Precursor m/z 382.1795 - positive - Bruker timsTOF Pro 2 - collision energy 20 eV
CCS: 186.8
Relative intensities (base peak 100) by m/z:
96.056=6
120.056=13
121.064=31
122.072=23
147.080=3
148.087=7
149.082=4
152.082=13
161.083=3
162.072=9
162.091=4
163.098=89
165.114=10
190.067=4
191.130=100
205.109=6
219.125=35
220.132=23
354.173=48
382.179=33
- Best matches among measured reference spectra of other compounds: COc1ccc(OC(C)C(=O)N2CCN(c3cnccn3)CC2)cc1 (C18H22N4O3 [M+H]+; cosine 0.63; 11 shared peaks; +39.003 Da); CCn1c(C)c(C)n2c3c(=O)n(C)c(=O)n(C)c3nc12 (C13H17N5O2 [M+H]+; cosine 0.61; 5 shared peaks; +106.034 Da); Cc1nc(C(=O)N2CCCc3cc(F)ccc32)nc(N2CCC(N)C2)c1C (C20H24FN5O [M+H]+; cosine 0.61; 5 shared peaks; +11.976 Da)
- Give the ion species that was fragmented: [M+H]+
- Candidate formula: C19H20FN7O
- List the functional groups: amide, benzene ring, piperazine, pyrimidine, aryl fluoride
- Proposed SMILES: CC(C(=O)N1CCN(c2ncccn2)CC1)n1cc(-c2ccccc2F)nn1
